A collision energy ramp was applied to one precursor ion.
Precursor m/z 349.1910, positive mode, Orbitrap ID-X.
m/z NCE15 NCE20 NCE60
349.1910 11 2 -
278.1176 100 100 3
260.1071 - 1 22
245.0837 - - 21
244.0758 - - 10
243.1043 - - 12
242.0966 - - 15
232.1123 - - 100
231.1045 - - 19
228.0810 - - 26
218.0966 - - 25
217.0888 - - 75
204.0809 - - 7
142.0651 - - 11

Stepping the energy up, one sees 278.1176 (C18H16NO2+) lose its lead to 232.1123 (C17H14N+).
Adduct: [M+H]+
Fragments: 278.1176 C18H16NO2+, 260.1071 C18H14NO+, 245.0837 C17H11NO+, 244.0758 C17H10NO+, 243.1043 C18H13N+, 242.0966 C18H12N+, 232.1123 C17H14N+, 231.1045 C17H13N+
Formula: C22H24N2O2
Class: Benzene and substituted derivatives / Styrenes
Name: Acrivastine
Smiles: Cc1ccc(C(=CCN2CCCC2)c2cccc(C=CC(=O)O)n2)cc1
